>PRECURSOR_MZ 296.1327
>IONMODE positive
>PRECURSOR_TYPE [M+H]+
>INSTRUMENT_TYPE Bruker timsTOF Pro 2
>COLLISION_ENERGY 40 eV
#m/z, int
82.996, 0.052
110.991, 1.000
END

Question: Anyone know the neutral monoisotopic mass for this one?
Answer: 295.1242
Question: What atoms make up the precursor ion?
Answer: C15H22NO3S+
Question: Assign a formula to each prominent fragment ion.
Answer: 110.991 C5H3OS+; 82.996 C4H3S+
Question: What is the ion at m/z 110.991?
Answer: C5H3OS+
Question: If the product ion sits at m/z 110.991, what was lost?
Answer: C10H19NO2
Question: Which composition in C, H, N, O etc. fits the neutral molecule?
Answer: C15H21NO3S
Question: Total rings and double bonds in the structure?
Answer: 6
Question: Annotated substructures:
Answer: ester; amide; pyrrolidine; thiophene
Question: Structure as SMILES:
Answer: CCOC(=O)C1(C(C)C)CCN(C(=O)c2ccsc2)C1
